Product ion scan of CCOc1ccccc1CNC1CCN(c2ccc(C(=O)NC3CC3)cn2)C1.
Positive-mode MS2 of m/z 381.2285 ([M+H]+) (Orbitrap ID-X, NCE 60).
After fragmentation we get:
intense: 91.0538 [C7H7+] / 135.0801 [C9H11O+] / 107.0851 [C8H11+]
moderate: 109.0644 [C7H9O+] / 107.0487 [C7H7O+] / 119.0600 [C7H7N2+] / 117.0695 [C9H9+] / 105.0695 [C8H9+] / 79.0538 [C6H7+] / 115.0539 [C9H7+]
faint: 65.0383 [C5H5+] / 190.0972 [C10H12N3O+]
